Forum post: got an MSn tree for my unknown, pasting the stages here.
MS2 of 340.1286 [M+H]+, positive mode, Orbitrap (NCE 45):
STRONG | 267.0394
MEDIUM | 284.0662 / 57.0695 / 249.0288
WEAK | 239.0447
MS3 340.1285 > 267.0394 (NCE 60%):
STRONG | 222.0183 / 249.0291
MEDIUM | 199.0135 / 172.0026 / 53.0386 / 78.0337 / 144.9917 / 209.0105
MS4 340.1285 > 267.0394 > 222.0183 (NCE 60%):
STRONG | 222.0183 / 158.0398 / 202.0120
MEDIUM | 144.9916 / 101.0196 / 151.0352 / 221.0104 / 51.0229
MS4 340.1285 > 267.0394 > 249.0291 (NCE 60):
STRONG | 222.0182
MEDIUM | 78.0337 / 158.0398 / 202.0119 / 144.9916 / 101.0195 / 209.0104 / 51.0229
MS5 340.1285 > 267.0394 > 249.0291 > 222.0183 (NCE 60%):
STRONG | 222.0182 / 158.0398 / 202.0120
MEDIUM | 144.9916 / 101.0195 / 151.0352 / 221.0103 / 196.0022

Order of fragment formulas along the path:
C16H20F2N3OS+ -(C4H11N)-> C12H9F2N2OS+ -(CH3NO)-> C11H6F2NS+
C16H20F2N3OS+ -(C4H11N)-> C12H9F2N2OS+ -(H2O)-> C12H7F2N2S+ -(CHN)-> C11H6F2NS+
1. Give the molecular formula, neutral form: C16H19F2N3OS
2. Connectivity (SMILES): CC(C)(C)NC(=O)C1CCN(c2nc3c(F)cc(F)cc3s2)C1
